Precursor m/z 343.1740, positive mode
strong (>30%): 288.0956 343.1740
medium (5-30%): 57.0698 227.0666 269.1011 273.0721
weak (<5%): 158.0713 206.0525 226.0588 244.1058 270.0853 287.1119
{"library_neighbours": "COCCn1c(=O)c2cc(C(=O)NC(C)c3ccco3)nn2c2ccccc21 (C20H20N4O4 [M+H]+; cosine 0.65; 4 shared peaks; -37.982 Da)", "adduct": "[M+H]+", "formula": "C16H21F3N4O", "name": "5-tert-butyl-N-(2-methylpropyl)-7-(trifluoromethyl)pyrazolo[1,5-a]pyrimidine-2-carboxamide", "smiles": "CC(C)CNC(=O)c1cc2nc(C(C)(C)C)cc(C(F)(F)F)n2n1", "instrument": "Orbitrap ID-X, MSn scans merged into one pseudo-MS2", "collision_energy": "merged NCE 20/40/45/60"}
